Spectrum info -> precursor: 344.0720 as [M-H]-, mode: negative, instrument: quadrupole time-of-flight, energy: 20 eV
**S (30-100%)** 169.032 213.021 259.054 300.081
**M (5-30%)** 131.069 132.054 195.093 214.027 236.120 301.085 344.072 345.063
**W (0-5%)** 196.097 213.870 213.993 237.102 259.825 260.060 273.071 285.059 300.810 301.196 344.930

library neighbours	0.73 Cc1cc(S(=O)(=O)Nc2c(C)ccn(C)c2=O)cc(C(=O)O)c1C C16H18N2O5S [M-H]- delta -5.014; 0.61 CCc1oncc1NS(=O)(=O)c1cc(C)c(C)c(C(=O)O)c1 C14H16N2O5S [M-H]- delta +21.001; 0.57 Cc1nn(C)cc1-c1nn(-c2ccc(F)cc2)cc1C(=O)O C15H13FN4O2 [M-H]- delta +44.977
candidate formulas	C14H9F2N7O2 (+2.0 ppm), C16H15N3O4S (+2.8 ppm), C19H12ClN5 (+3.3 ppm), C10H17F2N3O6S (-3.9 ppm), C9H17F6N3S2 (+7.2 ppm); 93 CHNOPSFCl formulas within 10 ppm
formula	C16H15N3O4S
fragments	300.081 C15H14N3O2S-; 273.071 C14H13N2O2S-; 259.054 C13H11N2O2S-; 213.021 C9H9O4S-; 169.032 C8H9O2S-
smiles	Cc1cc(S(=O)(=O)NCc2ccc(C#N)cn2)cc(C(=O)O)c1C
